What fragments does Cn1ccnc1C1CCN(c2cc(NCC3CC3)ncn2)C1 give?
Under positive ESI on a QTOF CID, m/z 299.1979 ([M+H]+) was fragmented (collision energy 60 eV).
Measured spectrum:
Major, > 30 %	109.0769 [C6H9N2+]; 119.0620 [C7H7N2+]; 120.0691 [C7H8N2+]; 123.0925 [C7H11N2+]; 135.0923 [C8H11N2+]
Moderate, 5–30 %	81.0454 [C4H5N2+]; 83.0603 [C4H7N2+]; 95.0613 [C5H7N2+]; 96.0690 [C5H8N2+]; 105.0459 [C6H5N2+]; 106.0532 [C6H6N2+]; 107.0479 [C5H5N3+]; 107.0606 [C6H7N2+]; 123.0673 [C5H7N4+]; 133.0773 [C8H9N2+]; 134.0703 [C7H8N3+]; 163.0987 [C8H11N4+]; 175.0986 [C9H11N4+]
Minor, ≤ 5 %	80.0491 [C5H6N+]; 108.0689 [C6H8N2+]
CCS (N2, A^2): 175.1
